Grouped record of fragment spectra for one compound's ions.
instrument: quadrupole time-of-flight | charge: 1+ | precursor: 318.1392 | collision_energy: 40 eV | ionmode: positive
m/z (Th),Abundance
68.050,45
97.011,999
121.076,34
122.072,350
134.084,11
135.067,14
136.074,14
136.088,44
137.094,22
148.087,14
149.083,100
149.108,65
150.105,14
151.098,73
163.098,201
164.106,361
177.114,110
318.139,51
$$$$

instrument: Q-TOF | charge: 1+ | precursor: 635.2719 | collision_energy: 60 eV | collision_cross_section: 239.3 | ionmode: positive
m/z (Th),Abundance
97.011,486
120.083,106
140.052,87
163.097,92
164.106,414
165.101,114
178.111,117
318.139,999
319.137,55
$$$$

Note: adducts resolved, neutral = 317.1319 from 318.1392 as [M+H]+; 317.1323 from 635.2719 as [2M+H]+.
- Give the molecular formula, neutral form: C15H19N5OS
- Which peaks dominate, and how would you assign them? from the [2M+H]+ precursor, 318.139 C15H20N5OS+, 163.097 C8H11N4+, 97.011 C5H5S+
- Structure, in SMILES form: O=C(CN1CCn2c(nnc2C2CC2)C1)NCc1cccs1
- Record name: 2-{3-cyclopropyl-5H,6H,7H,8H-[1,2,4]triazolo[4,3-a]pyrazin-7-yl}-N-[(thiophen-2-yl)methyl]acetamide
